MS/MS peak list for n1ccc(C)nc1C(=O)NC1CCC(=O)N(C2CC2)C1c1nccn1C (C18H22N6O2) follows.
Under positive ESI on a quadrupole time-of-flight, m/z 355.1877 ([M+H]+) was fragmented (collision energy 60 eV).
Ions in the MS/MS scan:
[93.0452 <76%> "C5H5N2+", 95.0609 <31%> "C5H7N2+", 133.0766 <39%> "C8H9N2+", 134.0753 <15%>, 148.0876 <14%> "C8H10N3+", 161.0685 <14%>, 176.0825 <100%> "C9H10N3O+", 204.0776 <33%> "C10H10N3O2+"]
